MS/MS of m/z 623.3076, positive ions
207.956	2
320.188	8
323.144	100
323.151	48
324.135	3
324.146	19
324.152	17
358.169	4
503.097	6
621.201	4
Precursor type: [2M+Na]+
Neutral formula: C16H20N4O2
Instrument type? Bruker timsTOF Pro 2
CE: 20 eV
Collision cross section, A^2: 250.0
